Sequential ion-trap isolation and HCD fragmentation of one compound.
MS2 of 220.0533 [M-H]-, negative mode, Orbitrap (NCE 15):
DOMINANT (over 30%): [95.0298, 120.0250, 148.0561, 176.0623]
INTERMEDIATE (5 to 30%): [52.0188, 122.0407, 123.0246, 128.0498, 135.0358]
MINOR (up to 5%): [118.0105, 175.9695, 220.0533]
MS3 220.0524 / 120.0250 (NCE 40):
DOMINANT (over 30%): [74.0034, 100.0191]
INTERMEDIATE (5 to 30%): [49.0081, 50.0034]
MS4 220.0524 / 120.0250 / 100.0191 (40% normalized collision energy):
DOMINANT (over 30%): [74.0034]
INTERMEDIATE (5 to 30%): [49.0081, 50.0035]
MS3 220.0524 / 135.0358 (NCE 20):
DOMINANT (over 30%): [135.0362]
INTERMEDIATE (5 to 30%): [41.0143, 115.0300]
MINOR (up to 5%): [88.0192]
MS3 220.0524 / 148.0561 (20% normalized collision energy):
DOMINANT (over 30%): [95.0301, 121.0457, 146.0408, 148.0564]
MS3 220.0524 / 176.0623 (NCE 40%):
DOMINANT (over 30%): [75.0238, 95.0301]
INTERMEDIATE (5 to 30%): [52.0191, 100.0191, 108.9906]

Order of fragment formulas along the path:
C10H7FN3O2-, minus CO2 gives C9H7FN3-
1. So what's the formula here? C10H8FN3O2
2. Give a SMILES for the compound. O=C(O)c1cn(Cc2cccc(F)c2)nn1
3. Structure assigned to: 1-(3-fluorobenzyl)-1H-1,2,3-triazole-4-carboxylic acid
